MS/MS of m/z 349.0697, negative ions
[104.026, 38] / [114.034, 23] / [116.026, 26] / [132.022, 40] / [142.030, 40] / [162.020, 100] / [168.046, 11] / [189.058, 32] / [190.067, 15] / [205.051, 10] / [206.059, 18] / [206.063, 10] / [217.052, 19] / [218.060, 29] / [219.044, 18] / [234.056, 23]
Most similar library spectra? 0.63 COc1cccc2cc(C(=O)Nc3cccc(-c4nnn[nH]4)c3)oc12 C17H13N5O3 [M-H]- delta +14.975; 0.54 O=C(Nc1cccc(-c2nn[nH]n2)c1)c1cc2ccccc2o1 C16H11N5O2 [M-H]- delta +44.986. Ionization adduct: [M-H]-. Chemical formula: C16H10N6O4. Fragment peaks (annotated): 206.063 C14H8NO-; 190.067 C14H8N-; 162.020 C8H4NO3-; 142.030 C9H4NO-. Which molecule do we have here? 5-nitro-N-[3-(1H-1,2,3,4-tetrazol-5-yl)phenyl]-1-benzofuran-2-carboxamide. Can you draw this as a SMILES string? c1cc([N+](=O)[O-])cc2cc(C(=O)Nc3cccc(-c4nnn[nH]4)c3)oc12. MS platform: Bruker timsTOF Pro 2. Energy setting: 60 eV. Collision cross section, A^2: 190.2.
